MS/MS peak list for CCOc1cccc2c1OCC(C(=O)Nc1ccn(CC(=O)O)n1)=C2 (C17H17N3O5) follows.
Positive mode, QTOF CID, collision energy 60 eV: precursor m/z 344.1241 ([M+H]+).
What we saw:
77.0396:95 <C6H5+>, 91.0556:433 <C7H7+>, 101.0395:280 <C8H5+>, 103.0552:254 <C8H7+>, 118.0425:164 <C6H4N3+>, 119.0497:155 <C8H7O+>, 122.0357:361 <C5H4N3O+>, 129.0344:686 <C9H5O+>, 131.0498:82 <C9H7O+>, 146.0371:66 <C7H4N3O+>, 147.0453:999 <C9H7O2+>, 152.0484:121, 157.0295:156 <C10H5O2+>, 174.0321:70, 175.0392:174 <C10H7O3+>, 216.0773:75
CCS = 189.6
